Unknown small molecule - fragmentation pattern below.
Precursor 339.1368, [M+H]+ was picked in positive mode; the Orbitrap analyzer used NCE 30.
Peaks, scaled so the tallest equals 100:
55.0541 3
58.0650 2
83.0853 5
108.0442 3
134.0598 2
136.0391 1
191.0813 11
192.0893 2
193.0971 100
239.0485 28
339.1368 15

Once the [M+H]+ adduct is accounted for, M = 339.1368 - 1.0073 = 338.1295 Da.
formula_candidates=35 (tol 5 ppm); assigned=C16H22N2O4S; error=-1.5 ppm; rdbe=7
Observed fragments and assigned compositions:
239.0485 C10H11N2O3S+, loss of C6H12O
193.0971 C10H13N2O2+, loss of C6H10O2S
191.0813 C10H11N2O2+, loss of C6H12O2S
83.0853 C6H11+, loss of C10H12N2O4S
Output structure CN1CCOc2ccc(NS(=O)(=O)C3CCCCC3)cc2C1=O, formula C16H22N2O4S.
